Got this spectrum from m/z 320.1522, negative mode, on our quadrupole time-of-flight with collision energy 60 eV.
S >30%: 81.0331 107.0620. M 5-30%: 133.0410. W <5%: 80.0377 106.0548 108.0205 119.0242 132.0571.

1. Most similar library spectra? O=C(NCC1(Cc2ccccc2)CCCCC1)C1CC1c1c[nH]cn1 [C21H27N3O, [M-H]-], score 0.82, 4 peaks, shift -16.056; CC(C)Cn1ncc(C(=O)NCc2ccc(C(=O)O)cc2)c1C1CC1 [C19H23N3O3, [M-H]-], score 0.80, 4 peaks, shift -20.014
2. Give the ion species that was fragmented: [M-H]-
3. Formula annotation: C18H19N5O
4. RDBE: 12
5. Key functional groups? amide; benzene ring; pyrazole
6. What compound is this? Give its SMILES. CC(c1ccccc1)n1cc(NC(=O)c2c[nH]nc2C2CC2)cn1
7. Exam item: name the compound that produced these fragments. 3-cyclopropyl-N-[1-(1-phenylethyl)-1H-pyrazol-4-yl]-1H-pyrazole-4-carboxamide
